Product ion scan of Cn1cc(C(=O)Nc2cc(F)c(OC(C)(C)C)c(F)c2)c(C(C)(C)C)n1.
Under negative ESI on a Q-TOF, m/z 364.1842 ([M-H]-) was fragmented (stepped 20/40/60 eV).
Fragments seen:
Large (over 30%): 307.1143 [C15H15F2N3O2-] | Medium (5 to 30%): 364.1855 [C19H24F2N3O2-]	306.1069 [C15H14F2N3O2-]	170.0063 [C7H2F2NO2-]	292.0914 [C14H12F2N3O2-]	308.1028 | Small (up to 5%): 143.0190 [C6H3F2NO-]	249.0855	122.0047 [C6HFNO-]	263.1012 [C14H13F2N2O-]	291.0843	154.0112 [C7H2F2NO-]
Collision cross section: 197.9
